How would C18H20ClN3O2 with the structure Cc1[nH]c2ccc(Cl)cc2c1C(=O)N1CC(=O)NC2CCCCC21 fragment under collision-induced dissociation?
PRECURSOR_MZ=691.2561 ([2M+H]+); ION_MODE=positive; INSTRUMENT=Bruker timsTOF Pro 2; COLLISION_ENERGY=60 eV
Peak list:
strong (>30%): 192.022 [C10H7ClNO+]
medium (5-30%): 181.098 [C9H13N2O2+] 346.132 [C18H21ClN3O2+] 127.124 [C7H15N2+] 153.103 [C8H13N2O+] 101.036 [C3H5N2O2+] 98.098 [C6H12N+] 81.071 [C6H9+]
